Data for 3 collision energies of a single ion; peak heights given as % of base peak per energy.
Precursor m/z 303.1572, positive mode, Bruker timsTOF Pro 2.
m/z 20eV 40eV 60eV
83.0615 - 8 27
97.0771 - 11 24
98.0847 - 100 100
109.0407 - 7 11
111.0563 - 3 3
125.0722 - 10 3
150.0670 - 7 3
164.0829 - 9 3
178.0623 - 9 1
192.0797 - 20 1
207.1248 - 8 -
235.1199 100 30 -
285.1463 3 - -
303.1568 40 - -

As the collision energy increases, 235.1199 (C11H15N4O2+) gives way to 98.0847 (C5H10N2+) as the dominant ion.
In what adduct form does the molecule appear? [M+H]+. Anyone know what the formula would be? C14H18N6O2. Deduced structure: Cc1cc(C(=O)N2CCN(C)C(c3ncc[nH]3)C2)nc(O)n1.
